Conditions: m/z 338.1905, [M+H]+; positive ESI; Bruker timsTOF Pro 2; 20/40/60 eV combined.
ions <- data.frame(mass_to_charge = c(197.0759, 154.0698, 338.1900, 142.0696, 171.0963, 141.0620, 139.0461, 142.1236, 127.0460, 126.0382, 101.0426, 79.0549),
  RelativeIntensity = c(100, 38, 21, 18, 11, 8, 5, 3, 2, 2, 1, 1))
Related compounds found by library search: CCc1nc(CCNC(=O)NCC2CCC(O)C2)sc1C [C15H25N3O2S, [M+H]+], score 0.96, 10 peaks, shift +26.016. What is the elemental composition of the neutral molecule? C17H27N3O2S. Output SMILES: CCc1nc(CCNC(=O)NC2CCCC3OCCC23)sc1C. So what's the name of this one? 3-[2-(4-ethyl-5-methyl-1,3-thiazol-2-yl)ethyl]-1-(octahydro-1-benzofuran-4-yl)urea.
